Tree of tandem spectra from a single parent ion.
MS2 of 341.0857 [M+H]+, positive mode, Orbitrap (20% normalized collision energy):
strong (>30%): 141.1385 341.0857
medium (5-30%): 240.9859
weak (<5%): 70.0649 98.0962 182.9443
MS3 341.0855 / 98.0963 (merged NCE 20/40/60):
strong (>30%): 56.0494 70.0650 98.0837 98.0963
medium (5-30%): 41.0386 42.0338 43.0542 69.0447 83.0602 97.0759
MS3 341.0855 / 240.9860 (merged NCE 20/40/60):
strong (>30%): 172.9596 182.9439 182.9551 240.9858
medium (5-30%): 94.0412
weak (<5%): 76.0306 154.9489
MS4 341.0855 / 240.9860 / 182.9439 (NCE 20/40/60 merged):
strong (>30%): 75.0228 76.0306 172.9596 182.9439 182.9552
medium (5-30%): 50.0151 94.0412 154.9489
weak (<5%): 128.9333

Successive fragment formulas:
C15H22BrN2O2+, minus C9H10BrNO2 gives C6H12N+
C15H22BrN2O2+, minus C5H12N2 gives C10H10BrO2+, minus C3H6O gives C7H4BrO+
Formula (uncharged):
C15H21BrN2O2
Structure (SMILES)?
CC(CN1CCN(C)CC1)OC(=O)c1cccc(Br)c1
